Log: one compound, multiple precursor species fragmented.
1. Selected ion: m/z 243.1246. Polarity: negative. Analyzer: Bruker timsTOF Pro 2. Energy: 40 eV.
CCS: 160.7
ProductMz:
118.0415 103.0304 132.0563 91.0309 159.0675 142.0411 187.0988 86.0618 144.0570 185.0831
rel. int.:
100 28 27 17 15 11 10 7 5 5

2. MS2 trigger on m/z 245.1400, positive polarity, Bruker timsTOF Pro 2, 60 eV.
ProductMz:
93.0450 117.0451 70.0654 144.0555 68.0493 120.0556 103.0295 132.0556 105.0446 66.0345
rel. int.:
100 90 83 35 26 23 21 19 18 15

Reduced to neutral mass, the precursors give 244.1319 from 243.1246 as [M-H]-, 244.1327 from 245.1400 as [M+H]+.
FORMULA	C13H16N4O
FRAGMENTS	from the [M-H]- precursor, 159.0675 C8H7N4-; 132.0563 C7H6N3-; 118.0415 C6H4N3-; 103.0304 C6H3N2-; 91.0309 C5H3N2-
SMILES	C(C)C(=O)N1CCC(Nc2ccc(C#N)nc2)C1
